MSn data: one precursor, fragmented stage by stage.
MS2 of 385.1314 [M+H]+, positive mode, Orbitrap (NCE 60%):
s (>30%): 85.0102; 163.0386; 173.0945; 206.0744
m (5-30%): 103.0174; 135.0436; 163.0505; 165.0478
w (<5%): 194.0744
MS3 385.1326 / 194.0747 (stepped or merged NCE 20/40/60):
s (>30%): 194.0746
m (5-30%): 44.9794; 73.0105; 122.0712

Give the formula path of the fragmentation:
C19H21N4O3S+, minus C10H9NO3 gives C9H12N3S+
What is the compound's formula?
C19H20N4O3S
Translate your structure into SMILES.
COC(=O)c1ccc(C(=O)NCCc2csc(-n3nc(C)cc3C)n2)cc1
